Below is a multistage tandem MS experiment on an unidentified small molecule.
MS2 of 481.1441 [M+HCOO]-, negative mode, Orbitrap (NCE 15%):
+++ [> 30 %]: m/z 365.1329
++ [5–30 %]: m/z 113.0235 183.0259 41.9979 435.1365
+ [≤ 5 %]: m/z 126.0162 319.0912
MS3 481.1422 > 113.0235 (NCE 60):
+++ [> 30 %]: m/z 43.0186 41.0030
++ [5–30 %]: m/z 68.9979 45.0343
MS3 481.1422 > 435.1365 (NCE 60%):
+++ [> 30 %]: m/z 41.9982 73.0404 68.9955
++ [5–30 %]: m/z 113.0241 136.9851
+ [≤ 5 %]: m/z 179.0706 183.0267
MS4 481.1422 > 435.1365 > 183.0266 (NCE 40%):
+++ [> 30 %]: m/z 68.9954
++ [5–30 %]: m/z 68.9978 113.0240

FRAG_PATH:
C19H24F3N2O9- -(C14H19F3N2O6)-> C5H5O3-
C19H24F3N2O9- -(CH2O2)-> C18H22F3N2O7-
Give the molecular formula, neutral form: C18H23F3N2O7
Putative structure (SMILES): CCOC(=O)C1C(c2cc(OC)c(OC)c(OC)c2)NC(=O)N(C)C1(O)C(F)(F)F
Name: ethyl 6-hydroxy-1-methyl-2-oxo-6-(trifluoromethyl)-4-(3,4,5-trimethoxyphenyl)hexahydro-5-pyrimidinecarboxylate
